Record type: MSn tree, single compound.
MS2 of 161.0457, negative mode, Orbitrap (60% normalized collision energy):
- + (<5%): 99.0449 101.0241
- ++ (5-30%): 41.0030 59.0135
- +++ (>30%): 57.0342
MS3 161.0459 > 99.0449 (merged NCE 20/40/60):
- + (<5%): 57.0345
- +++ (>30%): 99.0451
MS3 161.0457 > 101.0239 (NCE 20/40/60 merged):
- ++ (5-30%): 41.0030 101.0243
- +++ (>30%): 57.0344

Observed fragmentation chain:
C6H9O5- -(CH2O3)-> C5H7O2-
C6H9O5- -(C2H4O2)-> C4H5O3-
Which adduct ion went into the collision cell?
[M-H]-
Molecular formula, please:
C6H10O5
Give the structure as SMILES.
CC(O)(CC(=O)O)CC(=O)O
Substance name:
Meglutol
